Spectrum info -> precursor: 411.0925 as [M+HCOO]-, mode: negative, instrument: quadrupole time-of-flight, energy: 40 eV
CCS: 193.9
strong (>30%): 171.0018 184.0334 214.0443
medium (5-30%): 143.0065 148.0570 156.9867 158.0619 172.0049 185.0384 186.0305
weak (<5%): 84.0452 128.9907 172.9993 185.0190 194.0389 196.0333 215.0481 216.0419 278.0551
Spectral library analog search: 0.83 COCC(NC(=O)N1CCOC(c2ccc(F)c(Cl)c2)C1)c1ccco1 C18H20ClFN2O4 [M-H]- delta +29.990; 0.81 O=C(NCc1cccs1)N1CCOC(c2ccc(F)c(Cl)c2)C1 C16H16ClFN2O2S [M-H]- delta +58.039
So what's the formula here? C18H17ClF2N2O2
Main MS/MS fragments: 214.0443 C10H10ClFNO-, 184.0334 C9H8ClFN-, 171.0018 C8H5ClFO-, 156.9867 C7H3ClFO-, 148.0570 C9H7FN-
Structure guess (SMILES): c1(C2CN(C(=O)NCc3ccc(F)cc3)CCO2)ccc(F)c(Cl)c1
Common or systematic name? 2-(3-chloro-4-fluorophenyl)-N-[(4-fluorophenyl)methyl]morpholine-4-carboxamide
